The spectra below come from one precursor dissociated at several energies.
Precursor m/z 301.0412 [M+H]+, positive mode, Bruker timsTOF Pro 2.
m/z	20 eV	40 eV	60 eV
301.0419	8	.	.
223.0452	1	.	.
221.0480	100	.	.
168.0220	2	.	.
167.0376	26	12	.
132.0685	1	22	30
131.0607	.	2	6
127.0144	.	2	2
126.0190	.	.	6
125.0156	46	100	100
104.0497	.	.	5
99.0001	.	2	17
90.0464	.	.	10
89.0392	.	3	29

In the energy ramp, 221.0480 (C11H10ClN2O+) starts as the base peak and 125.0156 (C7H6Cl+) ends as it.
FORMULA: C12H13ClN2O3S
SMILES: CS(=O)(=O)CCc1nc(Cc2ccccc2Cl)no1
